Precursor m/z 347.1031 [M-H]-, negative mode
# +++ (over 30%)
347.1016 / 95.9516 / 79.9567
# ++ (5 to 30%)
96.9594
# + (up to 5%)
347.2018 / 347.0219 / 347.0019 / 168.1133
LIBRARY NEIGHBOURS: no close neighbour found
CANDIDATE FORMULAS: C12H20N4O6S (+0.1 ppm), C10H14F2N8O4 (-0.7 ppm), C15H16F4N2O3 (+1.9 ppm); 49 CHNOPSFCl formulas within 5 ppm
FORMULA: C12H20N4O6S
FRAGMENTS: 96.9594 HO4S-, 95.9516 O4S-, 79.9567 O3S-
CLASS: Organic acids and derivatives > Carboxylic acids and derivatives
SMILES: O=C(NC1CCNCC1)C1CCC2CN1C(=O)N2OS(=O)(=O)O
NAME: Relebactam
INSTRUMENT: Orbitrap ID-X
COLLISION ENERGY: NCE 20/45/60 merged
